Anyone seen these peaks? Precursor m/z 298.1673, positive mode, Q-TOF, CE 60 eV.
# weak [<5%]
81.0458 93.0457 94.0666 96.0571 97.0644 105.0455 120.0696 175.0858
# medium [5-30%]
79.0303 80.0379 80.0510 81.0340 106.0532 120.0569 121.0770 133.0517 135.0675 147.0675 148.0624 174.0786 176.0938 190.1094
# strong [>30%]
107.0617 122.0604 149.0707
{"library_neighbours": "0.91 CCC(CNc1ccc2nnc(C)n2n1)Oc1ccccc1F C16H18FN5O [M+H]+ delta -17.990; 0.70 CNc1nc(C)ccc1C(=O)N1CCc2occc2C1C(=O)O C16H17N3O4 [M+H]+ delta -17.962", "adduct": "[M+H]+", "formula": "C16H19N5O", "precursor_ion": "C16H20N5O+", "fragments": "190.1094 C9H12N5+; 176.0938 C8H10N5+; 135.0675 C6H7N4+", "groups": "benzene ring", "smiles": "Cc1ccccc1OC(C)CNc1ccc2nnc(C)n2n1", "name": "3-methyl-N-[2-(2-methylphenoxy)propyl]-[1,2,4]triazolo[4,3-b]pyridazin-6-amine"}
